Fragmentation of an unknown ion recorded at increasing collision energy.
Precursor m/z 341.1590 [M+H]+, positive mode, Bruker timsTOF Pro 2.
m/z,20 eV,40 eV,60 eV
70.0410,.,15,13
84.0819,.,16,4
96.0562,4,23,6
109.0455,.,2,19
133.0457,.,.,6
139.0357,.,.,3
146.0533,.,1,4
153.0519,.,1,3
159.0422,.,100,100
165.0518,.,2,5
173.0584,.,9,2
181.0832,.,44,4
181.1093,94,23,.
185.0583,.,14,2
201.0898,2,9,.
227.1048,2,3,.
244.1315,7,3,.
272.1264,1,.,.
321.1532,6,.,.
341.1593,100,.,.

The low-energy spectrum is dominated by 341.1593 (C16H20F3N4O+), the high-energy spectrum by 159.0422 (C8H6F3+).
So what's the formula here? C16H19F3N4O. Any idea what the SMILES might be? CC(C(=O)NC(C)(C)Cc1ccc(C(F)(F)F)cc1)n1cncn1.
